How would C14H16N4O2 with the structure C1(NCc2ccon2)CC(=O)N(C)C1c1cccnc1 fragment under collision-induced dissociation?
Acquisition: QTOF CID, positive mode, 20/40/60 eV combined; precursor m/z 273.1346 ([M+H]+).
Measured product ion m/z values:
(273.1352, 100) C14H17N4O2+, (175.0872, 67) C10H11N2O+, (118.0642, 52) C8H8N+, (151.0505, 42) C7H7N2O2+
(92.0502, 37) C6H6N+, (123.0920, 31) C7H11N2+, (82.0288, 30) C4H4NO+, (117.0578, 30) C8H7N+
(91.0543, 28), (94.0657, 27) C6H8N+, (204.1139, 23) C11H14N3O+, (242.0933, 17) C13H12N3O2+
(131.0612, 15) C8H7N2+, (109.0405, 15) C5H5N2O+, (80.0495, 14) C5H6N+, (173.0709, 12) C10H9N2O+
(147.0922, 12) C9H11N2+, (133.0764, 12) C8H9N2+, (145.0764, 12) C9H9N2+, (132.0675, 10) C8H8N2+
